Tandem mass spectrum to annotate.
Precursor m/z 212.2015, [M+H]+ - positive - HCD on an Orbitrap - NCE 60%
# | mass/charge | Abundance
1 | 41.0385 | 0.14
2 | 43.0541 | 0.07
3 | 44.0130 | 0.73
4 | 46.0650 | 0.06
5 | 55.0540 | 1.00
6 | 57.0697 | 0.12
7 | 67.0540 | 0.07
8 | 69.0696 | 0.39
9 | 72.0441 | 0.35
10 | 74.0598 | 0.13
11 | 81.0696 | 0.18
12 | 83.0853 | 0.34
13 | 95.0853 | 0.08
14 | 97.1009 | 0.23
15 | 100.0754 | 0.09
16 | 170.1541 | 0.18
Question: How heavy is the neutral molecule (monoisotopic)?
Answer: 211.1936
Question: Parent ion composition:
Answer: C13H26NO+
Question: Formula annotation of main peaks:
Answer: 83.0853 C6H11+; 72.0441 C3H6NO+; 69.0696 C5H9+; 55.0540 C4H7+; 44.0130 CH2NO+
Question: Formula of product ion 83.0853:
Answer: C6H11+
Question: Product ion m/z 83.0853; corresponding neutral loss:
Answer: C7H15NO
Question: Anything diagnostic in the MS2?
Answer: 57.0697 = butyl cation
Question: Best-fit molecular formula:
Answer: C13H25NO
Question: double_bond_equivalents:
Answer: 2
Question: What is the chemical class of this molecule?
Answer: Monoterpenoids
Question: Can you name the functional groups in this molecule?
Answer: amide
Question: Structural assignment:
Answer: CCNC(=O)C1CC(C)CCC1C(C)C
Question: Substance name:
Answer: Ethyl menthane carboxamide
